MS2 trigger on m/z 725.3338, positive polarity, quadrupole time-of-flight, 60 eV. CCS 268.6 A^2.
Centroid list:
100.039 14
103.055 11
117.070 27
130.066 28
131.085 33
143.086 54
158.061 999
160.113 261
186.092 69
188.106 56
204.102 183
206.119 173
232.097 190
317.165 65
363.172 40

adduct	[2M+H]+
formula	C22H22N2O3
fragments	317.165 C21H21N2O+; 232.097 C13H14NO3+; 206.119 C12H16NO2+; 204.102 C12H14NO2+; 188.106 C12H14NO+; 186.092 C12H12NO+; 160.113 C11H14N+; 158.061 C10H8NO+
smiles	Cc1ccc2cc(C(=O)N3CCC(C(=O)O)(c4ccccc4)CC3)[nH]c2c1
